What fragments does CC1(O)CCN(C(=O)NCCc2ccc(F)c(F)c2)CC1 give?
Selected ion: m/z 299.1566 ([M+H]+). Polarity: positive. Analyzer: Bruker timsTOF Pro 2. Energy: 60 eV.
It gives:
strong (>30%): 82.066 [C5H8N+] 101.039 [C8H5+] 121.045 141.051 [C8H7F2+]
medium (5-30%): 69.071 [C5H9+] 75.024 77.039 [C6H5+] 79.055 91.055 [C7H7+] 95.029 [C6H4F+] 98.096 [C6H12N+] 109.045 [C7H6F+] 115.036 [C6H5F2+] 119.030 129.045 139.036 [C8H5F2+]
weak (<5%): 74.017 81.070 [C6H9+] 136.057 156.062 [C8H8F2N+]
Collision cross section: 166.4
